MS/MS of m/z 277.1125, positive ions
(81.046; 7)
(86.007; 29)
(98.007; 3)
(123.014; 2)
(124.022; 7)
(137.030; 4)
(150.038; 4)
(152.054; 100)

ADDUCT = [M+H]+
FORMULA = C13H16N4OS
NAME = 2-(1H-pyrazol-1-yl)-N-[1-(1,3-thiazol-2-yl)cyclopentyl]acetamide
SMILES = O=C(Cn1cccn1)NC1(c2nccs2)CCCC1
INSTRUMENT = Bruker timsTOF Pro 2
COLLISION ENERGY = 40 eV
